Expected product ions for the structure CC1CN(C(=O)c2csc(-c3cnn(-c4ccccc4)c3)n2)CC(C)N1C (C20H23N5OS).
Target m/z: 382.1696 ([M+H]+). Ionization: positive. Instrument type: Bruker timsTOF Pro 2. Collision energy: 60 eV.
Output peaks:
104.0504; 5 / 128.0505; 3 (C9H6N+) / 155.0616; 9 / 169.0644; 47 / 175.0335; 5 / 182.0720; 100 /
187.0331; 4 / 194.0716; 4 / 226.0443; 35 (C12H8N3S+) / 254.0394; 31 (C13H8N3OS+) / 325.1131; 3 (C17H17N4OS+) / 348.1287; 3 (C19H18N5S+)
CCS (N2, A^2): 200.2
